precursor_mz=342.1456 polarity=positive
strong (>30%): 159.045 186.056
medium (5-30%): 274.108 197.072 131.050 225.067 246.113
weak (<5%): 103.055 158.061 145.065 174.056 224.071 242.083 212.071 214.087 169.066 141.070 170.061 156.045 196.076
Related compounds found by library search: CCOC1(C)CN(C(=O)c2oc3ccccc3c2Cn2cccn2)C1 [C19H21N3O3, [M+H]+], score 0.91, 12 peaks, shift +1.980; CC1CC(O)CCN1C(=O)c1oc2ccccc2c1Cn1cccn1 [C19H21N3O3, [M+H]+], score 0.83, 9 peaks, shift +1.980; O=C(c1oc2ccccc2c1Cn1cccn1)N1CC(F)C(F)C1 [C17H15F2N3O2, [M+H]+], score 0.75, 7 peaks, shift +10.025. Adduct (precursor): [M+H]+. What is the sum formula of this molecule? C18H19N3O4. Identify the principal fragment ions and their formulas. 274.108 C15H16NO4+; 186.056 C11H8NO2+; 159.045 C10H7O2+. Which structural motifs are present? amide; alcohol; methoxy; benzene ring; furan; pyrazole. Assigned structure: COCC1(O)CN(C(=O)c2oc3ccccc3c2Cn2cccn2)C1. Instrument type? Bruker timsTOF Pro 2. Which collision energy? 40 eV. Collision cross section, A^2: 181.8.
